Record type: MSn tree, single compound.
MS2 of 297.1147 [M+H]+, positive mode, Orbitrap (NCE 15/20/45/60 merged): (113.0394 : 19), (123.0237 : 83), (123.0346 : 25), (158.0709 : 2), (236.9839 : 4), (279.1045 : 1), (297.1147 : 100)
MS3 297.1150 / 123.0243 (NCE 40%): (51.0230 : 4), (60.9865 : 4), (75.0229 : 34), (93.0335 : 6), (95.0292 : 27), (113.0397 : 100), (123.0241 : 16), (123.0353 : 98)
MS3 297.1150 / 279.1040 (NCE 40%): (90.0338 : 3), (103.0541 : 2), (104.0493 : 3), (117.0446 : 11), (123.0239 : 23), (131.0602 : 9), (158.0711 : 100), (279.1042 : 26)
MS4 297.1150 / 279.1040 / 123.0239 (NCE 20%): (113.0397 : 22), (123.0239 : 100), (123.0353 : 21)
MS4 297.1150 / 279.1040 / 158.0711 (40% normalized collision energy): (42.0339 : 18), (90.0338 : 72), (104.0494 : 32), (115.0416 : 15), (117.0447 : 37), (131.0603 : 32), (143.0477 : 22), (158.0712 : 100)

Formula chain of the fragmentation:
C16H14FN4O+, minus C9H10N4 gives C7H4FO+
C16H14FN4O+, minus H2O gives C16H12FN4+, minus C7H4FN gives C9H8N3+
What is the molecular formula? C16H13FN4O
Q: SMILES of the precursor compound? Cn1cnc(-c2cccc(NC(=O)c3ccc(F)cc3)c2)n1
